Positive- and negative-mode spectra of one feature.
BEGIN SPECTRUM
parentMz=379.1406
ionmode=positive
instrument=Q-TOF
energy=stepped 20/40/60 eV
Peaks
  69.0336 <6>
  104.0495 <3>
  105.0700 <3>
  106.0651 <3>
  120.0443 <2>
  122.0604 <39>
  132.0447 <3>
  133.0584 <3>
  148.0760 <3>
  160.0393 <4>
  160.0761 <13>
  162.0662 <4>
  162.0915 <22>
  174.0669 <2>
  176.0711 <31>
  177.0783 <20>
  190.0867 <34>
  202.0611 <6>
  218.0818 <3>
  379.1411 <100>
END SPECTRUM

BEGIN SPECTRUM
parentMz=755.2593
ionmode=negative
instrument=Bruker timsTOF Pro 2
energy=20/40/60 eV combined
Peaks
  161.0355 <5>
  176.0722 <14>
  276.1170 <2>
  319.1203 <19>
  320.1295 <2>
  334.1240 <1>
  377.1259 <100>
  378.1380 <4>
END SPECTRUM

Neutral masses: 378.1333 from 379.1406 as [M+H]+, 378.1333 from 755.2593 as [2M-H]-.
Which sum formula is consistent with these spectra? C20H18N4O4
Annotated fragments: from the [M+H]+ precursor, 190.0867 C11H12NO2+, 176.0711 C10H10NO2+, 162.0915 C10H12NO+, 160.0761 C10H10NO+, 122.0604 C7H8NO+
Predicted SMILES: O=C(COc1ccc(N2CCCC2=O)cc1)Nc1cccc(-c2nnco2)c1
